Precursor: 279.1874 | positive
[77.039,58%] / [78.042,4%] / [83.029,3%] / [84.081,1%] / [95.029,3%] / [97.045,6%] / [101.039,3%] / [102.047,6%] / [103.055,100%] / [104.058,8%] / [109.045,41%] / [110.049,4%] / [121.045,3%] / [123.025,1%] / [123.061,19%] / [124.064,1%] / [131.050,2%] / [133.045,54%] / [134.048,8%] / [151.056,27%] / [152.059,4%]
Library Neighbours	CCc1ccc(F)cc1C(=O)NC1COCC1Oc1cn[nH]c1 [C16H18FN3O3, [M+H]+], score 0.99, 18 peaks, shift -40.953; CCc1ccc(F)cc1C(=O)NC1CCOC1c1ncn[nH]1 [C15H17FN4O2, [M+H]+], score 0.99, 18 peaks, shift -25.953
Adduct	[M+H]+
Neutral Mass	278.1794
Formula	C16H23FN2O
Name	2-[1-(2-ethyl-5-fluorobenzoyl)piperidin-2-yl]ethan-1-amine
Smiles	CCc1ccc(F)cc1C(=O)N1CCCCC1CCN
Instrument	Bruker timsTOF Pro 2
Collision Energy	60 eV
Ccs	168.2
